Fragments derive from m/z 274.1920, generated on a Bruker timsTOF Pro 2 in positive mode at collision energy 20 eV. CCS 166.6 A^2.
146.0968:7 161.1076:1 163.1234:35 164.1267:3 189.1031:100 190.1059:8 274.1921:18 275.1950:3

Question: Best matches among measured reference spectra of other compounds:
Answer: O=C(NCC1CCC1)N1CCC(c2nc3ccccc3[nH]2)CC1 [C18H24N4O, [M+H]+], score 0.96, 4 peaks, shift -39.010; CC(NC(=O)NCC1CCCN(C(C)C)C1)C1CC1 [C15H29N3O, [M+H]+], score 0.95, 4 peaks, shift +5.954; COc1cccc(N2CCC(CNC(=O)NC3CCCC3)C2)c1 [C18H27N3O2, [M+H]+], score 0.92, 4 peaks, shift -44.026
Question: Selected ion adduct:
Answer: [M+H]+
Question: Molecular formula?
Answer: C16H23N3O
Question: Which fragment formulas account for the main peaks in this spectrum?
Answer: 189.1031 C11H13N2O+, 163.1234 C10H15N2+, 146.0968 C10H12N+
Question: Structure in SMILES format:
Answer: O=C(NC1CCCC1)N1CCC(c2ccccn2)CC1
